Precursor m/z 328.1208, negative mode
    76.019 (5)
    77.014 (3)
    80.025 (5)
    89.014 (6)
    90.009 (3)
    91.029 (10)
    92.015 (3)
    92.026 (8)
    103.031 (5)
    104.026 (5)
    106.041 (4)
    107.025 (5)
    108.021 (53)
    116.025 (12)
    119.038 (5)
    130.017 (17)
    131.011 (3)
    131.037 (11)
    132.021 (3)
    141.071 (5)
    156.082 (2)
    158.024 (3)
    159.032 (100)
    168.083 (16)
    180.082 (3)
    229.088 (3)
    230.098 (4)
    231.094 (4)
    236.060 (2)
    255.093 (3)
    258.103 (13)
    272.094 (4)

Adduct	[M-H]-
Formula	C19H15N5O
Fragments	168.083 C12H10N-; 159.032 C7H3N4O-; 116.025 C6H2N3-
Smiles	Cc1cccc(-c2cncc(C(=O)Nc3ccc4nncn4c3)c2)c1
Instrument	Bruker timsTOF Pro 2
Collision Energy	60 eV
Ccs	187.7
